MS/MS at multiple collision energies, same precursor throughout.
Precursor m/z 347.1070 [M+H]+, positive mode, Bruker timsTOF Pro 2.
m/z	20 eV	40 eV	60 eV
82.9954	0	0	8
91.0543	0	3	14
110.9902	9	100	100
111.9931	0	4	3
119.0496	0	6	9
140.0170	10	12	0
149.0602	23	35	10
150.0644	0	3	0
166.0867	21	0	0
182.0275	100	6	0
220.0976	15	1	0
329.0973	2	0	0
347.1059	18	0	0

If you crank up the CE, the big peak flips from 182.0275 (C8H8NO2S+) to 110.9902 (C5H3OS+).
FRAGMENTS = 220.0976 C12H14NO3+, 182.0275 C8H8NO2S+, 166.0867 C9H12NO2+, 149.0602 C9H9O2+, 140.0170 C6H6NOS+, 110.9902 C5H3OS+, 91.0543 C7H7+
FORMULA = C17H18N2O4S
NAME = N-[2-(1,3-dioxaindan-5-yl)ethyl]-3-[(thiophen-3-yl)formamido]propanamide
SMILES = O=C(CCNC(=O)c1ccsc1)NCCc1ccc2c(c1)OCO2
